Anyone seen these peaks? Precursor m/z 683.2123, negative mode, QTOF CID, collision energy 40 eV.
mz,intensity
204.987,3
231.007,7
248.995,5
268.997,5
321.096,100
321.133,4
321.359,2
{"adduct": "[2M-H]-", "neutral_mass": "342.1104", "formula": "C15H14F4N4O"}
